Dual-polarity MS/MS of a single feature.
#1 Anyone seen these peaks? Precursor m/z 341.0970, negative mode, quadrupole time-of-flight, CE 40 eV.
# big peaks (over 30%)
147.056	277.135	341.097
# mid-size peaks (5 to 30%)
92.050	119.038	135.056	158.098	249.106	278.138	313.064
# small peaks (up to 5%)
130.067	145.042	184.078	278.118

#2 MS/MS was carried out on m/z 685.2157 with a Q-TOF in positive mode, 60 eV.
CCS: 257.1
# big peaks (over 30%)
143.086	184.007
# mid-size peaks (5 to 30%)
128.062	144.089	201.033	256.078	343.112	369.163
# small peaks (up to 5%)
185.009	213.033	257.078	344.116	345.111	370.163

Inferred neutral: 342.1043 from 341.0970 as [M-H]-; 342.1042 from 685.2157 as [2M+H]+
Elemental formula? C18H18N2O3S. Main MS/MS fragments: from the [M-H]- precursor, 313.064 C16H13N2O3S-, 158.098 C11H12N-, 119.038 C7H5NO-, 92.050 C6H6N-. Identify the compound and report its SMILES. NS(=O)(=O)c1ccc(C(=O)N2CC3CCC2c2ccccc23)cc1. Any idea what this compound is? 4-[(1S,8S)-9-azatricyclo[6.2.2.0,2,7]dodeca-2,4,6-triene-9-carbonyl]benzene-1-sulfonamide.
